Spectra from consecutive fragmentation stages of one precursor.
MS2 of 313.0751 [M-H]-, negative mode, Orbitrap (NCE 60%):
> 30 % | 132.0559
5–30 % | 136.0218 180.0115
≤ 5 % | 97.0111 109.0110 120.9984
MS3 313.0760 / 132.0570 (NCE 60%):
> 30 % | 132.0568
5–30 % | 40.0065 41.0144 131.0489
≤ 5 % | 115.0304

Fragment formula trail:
C15H13N4O2S-, minus C8H7NO2S gives C7H6N3-
{"formula": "C15H14N4O2S", "name": "N-(1H-1,3-BENZODIAZOL-2-YL)-2-[(3-METHYLTHIOPHEN-2-YL)FORMAMIDO]ACETAMIDE", "smiles": "Cc1ccsc1C(=O)NCC(=O)Nc1nc2ccccc2[nH]1"}
